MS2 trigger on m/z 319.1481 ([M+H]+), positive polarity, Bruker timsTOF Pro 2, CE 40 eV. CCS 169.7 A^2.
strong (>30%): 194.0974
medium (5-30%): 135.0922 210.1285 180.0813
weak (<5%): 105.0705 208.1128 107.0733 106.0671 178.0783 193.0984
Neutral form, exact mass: 318.1402
Which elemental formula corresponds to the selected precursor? C17H23N2O2S+
Which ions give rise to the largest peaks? 135.0922 C8H11N2+; 105.0705 C8H9+
What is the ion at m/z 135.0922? C8H11N2+
What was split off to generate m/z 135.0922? C9H12O2S
Give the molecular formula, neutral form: C17H22N2O2S
Anyone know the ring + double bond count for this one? 8
List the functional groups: tertiary amine, aniline nitrogen, sulfonamide, benzene ring
Any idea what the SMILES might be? Cc1ccc(S(=O)(=O)Nc2ccccc2CN(C)C)c(C)c1
